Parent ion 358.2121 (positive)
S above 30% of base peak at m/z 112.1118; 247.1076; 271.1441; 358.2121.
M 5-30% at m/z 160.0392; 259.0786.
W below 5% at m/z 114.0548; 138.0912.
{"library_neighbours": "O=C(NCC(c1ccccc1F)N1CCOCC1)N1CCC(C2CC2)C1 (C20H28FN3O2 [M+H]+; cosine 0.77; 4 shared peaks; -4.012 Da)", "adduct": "[M+H]+", "candidate_formulas": "C18H29F2N3S (-0.6 ppm), C20H27N3O3 (-1.2 ppm), C15H28ClN7O (+1.2 ppm), C13H24FN9O2 (+3.1 ppm), C20H30ClF2N (+3.7 ppm); 20 CHNOPSFCl formulas within 5 ppm", "formula": "C20H27N3O3", "smiles": "Cc1cc(C(=O)N2CCOCC2)ccc1NC(=O)N1CCC(C2CC2)C1", "instrument": "Orbitrap ID-X", "collision_energy": "NCE 20"}
